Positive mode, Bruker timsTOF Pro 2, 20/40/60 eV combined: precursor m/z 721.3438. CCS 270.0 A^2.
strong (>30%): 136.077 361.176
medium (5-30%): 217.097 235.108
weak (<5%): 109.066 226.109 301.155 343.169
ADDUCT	[2M+H]+
FORMULA	C19H24N2O5
FRAGMENTS	361.176 C19H25N2O5+, 235.108 C12H15N2O3+, 136.077 C8H10NO+
GROUPS	carboxylic acid; amide; lactam; methoxy; benzene ring
SMILES	COc1ccc(N2CC(C(=O)NC3(CC(=O)O)CCCC3)CC2=O)cc1
NAME	2-{1-[1-(4-methoxyphenyl)-5-oxopyrrolidine-3-amido]cyclopentyl}acetic acid
